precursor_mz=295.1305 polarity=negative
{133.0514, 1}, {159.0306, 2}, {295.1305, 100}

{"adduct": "[M-H]-", "candidate_formulas": "C15H16N6O (-2.6 ppm), C13H25ClO5 (-4.3 ppm), C12H25FN2OS2 (-4.9 ppm); 17 CHNOPSFCl formulas within 5 ppm", "formula": "C15H16N6O", "smiles": "Cn1nc2c(c1C(=O)Nc1ccc3ncnn3c1)CCCC2", "instrument": "Orbitrap ID-X", "collision_energy": "NCE 20"}
